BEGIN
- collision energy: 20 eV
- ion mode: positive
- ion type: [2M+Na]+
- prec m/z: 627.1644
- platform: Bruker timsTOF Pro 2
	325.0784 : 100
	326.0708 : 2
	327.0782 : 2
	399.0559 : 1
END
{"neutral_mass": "302.0878", "formula": "C13H13F3N2O3", "precursor_ion": "C26H26F6N4NaO6+"}
